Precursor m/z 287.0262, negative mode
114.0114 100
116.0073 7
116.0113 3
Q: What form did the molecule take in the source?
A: [M-H]-
Q: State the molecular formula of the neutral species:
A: C11H13ClN2O3S
Q: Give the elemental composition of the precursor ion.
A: C11H12ClN2O3S-
Q: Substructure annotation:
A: carboxylic acid, amide, thioether, aryl chloride
Q: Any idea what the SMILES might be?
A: Cn1cc(Cl)cc1C(=O)NC1(C(=O)O)CCSC1
Q: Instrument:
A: Bruker timsTOF Pro 2
Q: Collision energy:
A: 60 eV
Q: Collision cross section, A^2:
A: 166.2
